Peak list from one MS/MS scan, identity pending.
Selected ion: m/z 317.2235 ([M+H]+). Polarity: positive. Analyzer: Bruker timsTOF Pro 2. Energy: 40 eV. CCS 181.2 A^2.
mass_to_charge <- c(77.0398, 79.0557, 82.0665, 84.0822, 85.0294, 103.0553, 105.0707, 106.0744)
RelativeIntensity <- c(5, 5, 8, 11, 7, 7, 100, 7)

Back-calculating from [M+H]+, 317.2235 - 1.0073 yields a neutral mass of 316.2162 Da.
Of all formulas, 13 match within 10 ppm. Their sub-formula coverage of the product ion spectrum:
C16H29FN2O3 0.0 ppm, 100%
C19H28N2O2 +3.6 ppm, 100%
C12H25FN8O +8.5 ppm, 91%
Coverage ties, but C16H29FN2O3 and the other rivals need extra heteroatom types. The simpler C19H28N2O2 is right (+3.6 ppm; RDBE 7).
MS2 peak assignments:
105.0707 C8H9+, loss of C11H20N2O2
103.0553 C8H7+, loss of C11H22N2O2
85.0294 C4H5O2+, loss of C15H24N2
84.0822 C5H10N+, loss of C14H19NO2; tetrahydropyridinium (piperidine type)
82.0665 C5H8N+, loss of C14H21NO2
Putative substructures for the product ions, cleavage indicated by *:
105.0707 *C(C)c1ccccc1
103.0553 *C(C)c1ccccc1
85.0294 *OC1CC1C(*)=O
84.0822 *C1CCN(*)CC1
Spectrum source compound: CCOC1CC1C(=O)NC1CCN(C(C)c2ccccc2)CC1, C19H28N2O2.
